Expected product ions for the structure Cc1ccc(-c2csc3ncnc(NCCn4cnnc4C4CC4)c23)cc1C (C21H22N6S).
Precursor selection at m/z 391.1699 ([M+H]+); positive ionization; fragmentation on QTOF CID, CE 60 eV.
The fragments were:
strong [>30%]: m/z 282.107
medium [5-30%]: m/z 168.082 185.043 197.030 212.054 223.037 224.041 238.057 239.063 252.060 266.076 267.082
Ion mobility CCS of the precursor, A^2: 193.4
